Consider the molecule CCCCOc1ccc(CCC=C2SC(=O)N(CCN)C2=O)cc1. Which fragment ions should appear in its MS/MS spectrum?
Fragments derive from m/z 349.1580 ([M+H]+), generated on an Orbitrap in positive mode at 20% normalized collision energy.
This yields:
big peaks: 163.112 [C11H15O+]
mid-size peaks: 107.049 [C7H7O+], 332.132 [C18H22NO3S+], 349.158 [C18H25N2O3S+]
